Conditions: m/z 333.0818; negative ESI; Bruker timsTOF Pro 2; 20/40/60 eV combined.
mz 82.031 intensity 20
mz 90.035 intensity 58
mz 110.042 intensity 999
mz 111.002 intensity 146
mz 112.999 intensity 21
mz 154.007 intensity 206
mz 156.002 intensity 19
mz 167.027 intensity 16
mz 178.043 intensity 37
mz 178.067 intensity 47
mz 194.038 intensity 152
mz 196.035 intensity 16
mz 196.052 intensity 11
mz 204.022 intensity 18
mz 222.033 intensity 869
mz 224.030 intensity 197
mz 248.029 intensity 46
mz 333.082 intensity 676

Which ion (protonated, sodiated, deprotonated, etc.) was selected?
[M-H]-
Formula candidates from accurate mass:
C17H16ClFN2O2 (+1.9 ppm), C20H12F2N2O (-8.1 ppm), C15H18N4OS2 (-9.4 ppm), C14H17ClF6 (-9.6 ppm); 89 CHNOPSFCl formulas within 10 ppm
State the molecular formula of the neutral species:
C17H16ClFN2O2
Note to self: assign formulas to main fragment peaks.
222.033 C11H9ClNO2-, 194.038 C10H9ClNO-, 178.067 C10H9FNO-, 178.043 C10H9ClN-, 154.007 C7H5ClNO-, 110.042 C6H5FN-, 90.035 C6H4N-
Structure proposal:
O=C(CCCNC(=O)c1ccc(Cl)cc1)Nc1ccc(F)cc1
